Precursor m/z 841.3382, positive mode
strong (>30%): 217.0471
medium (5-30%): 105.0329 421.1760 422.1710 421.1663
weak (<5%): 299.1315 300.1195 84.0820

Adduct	[2M+H]+
Formula	C22H23F3N2O3
Rdbe	11
Name	N-(1-{4-[(2,2,2-trifluoroethoxy)methyl]benzoyl}piperidin-4-yl)benzamide
Smiles	O=C(NC1CCN(C(=O)c2ccc(COCC(F)(F)F)cc2)CC1)c1ccccc1
Instrument	Bruker timsTOF Pro 2
Collision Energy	60 eV
Ccs	286.3
